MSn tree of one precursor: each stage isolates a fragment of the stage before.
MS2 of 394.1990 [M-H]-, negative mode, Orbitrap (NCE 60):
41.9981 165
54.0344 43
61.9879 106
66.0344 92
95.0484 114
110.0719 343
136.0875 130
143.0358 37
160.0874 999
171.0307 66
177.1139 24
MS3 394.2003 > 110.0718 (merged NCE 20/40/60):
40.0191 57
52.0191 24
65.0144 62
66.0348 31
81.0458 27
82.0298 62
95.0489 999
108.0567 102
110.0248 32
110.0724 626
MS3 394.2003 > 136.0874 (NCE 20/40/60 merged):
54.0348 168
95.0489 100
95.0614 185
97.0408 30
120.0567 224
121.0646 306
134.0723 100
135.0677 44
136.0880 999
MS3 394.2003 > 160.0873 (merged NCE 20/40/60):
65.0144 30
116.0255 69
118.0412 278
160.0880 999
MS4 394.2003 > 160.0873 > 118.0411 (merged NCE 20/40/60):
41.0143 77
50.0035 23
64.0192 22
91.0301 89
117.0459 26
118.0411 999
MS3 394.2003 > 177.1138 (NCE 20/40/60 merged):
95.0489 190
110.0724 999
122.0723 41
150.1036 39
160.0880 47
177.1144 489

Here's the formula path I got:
C20H24N7O2- -(C15H16N4O2)-> C5H8N3-
C20H24N7O2- -(C13H14N4O2)-> C7H10N3-
C20H24N7O2- -(C11H14N4O2)-> C9H10N3- -(C3H6)-> C6H4N3-
C20H24N7O2- -(C11H11N3O2)-> C9H13N4-
- Best-fit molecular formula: C20H25N7O2
- SMILES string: Cc1cc(N2CCCC(NC(=O)c3cnc4c(cnn4C(C)C)c3)C2=O)n(C)n1
